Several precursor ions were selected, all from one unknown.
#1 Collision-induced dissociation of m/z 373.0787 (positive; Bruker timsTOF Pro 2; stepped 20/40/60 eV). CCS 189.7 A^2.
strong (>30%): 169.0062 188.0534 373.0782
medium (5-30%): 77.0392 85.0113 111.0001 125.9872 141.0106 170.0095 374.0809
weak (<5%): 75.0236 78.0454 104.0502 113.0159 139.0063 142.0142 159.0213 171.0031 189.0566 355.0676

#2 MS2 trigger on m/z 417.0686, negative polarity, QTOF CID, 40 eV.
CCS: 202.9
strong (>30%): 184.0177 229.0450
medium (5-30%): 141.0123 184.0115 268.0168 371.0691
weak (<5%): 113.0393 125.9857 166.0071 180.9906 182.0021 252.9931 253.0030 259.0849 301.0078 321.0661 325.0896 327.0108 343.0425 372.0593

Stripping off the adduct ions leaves 372.0714 from 373.0787 as [M+H]+, 372.0704 from 417.0686 as [M+HCOO]-.
Q: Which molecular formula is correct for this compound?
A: C19H17ClN2O2S
Q: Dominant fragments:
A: from the [M+H]+ precursor, 188.0534 C11H10NS+, 141.0106 C7H6ClO+, 125.9872 C6H3ClO+, 111.0001 C6H4Cl+, 77.0392 C6H5+
Q: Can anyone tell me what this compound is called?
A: 4-chloro-3-methoxy-N-[2-(2-phenyl-1,3-thiazol-4-yl)ethyl]benzamide
Q: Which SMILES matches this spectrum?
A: Clc1ccc(C(=O)NCCc2csc(-c3ccccc3)n2)cc1OC
